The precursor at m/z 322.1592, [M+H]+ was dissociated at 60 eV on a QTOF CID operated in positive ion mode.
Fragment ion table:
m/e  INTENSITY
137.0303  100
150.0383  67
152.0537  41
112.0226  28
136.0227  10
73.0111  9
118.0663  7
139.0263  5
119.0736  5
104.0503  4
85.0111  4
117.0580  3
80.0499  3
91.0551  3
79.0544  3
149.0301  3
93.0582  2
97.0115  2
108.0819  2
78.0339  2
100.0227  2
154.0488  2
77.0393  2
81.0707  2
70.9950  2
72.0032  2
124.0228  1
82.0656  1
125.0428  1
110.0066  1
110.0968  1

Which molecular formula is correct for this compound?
C16H23N3O2S
Write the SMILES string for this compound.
C1CC2(CCN(C(=O)NC(c3ncc(C)s3)C3CC3)CC2)O1
